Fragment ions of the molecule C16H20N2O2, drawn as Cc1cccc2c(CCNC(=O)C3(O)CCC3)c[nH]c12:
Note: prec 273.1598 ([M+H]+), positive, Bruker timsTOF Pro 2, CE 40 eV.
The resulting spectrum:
115.0552 2.6 <C9H7+>
131.0861 5.7
143.0739 60.3 <C10H9N+>
157.0893 4.3 <C11H11N+>
158.0973 100.0 <C11H12N+>
181.0890 4.3
195.1053 2.7
